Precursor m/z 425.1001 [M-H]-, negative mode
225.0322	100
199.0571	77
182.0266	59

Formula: C22H22N2O3S2
Class: Benzene and substituted derivatives / Benzenesulfonamides
Smiles: NS(=O)(=O)c1ccc(CCNC(=O)C(Sc2ccccc2)c2ccccc2)cc1
Instrument: Orbitrap ID-X
Collision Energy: 30% (normalized)
